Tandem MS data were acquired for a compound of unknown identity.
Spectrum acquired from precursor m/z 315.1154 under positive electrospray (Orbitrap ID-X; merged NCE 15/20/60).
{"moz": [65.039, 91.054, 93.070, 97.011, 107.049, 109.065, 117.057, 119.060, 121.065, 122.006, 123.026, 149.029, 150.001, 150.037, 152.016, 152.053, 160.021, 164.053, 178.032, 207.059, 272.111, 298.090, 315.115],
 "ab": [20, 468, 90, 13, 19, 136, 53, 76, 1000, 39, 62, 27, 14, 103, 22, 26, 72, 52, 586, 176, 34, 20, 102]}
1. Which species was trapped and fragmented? [M+H]+
2. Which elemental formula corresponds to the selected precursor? C17H19N2O2S+
3. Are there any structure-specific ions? 91.054 = benzyl/tropylium
4. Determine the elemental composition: C17H18N2O2S
5. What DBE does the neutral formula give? 10
6. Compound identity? 4-ETHYL-N-[(2-METHOXYPHENYL)METHYL]-4H-THIENO[3,2-B]PYRROLE-5-CARBOXAMIDE
7. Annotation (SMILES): CCn1c(C(=O)NCc2ccccc2OC)cc2sccc21
